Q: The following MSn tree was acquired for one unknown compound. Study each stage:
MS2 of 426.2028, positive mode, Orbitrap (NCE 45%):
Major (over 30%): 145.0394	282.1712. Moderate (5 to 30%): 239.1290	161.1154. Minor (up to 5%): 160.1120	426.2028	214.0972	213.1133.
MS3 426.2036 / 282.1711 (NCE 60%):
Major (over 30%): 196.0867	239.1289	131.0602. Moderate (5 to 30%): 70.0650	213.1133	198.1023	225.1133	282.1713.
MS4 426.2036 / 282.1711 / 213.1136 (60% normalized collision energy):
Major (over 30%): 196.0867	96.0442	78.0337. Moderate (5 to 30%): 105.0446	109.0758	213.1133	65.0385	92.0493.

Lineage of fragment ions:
C24H24N7O+, minus C8H4N2O gives C16H20N5+, minus C4H7N gives C12H13N4+
What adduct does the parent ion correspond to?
[M+H]+
Which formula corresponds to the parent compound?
C24H23N7O
Please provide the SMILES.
O=C(c1ccc2nc[nH]c2c1)N1CCN(c2nc(-c3ccccn3)nc3c2CCC3)CC1
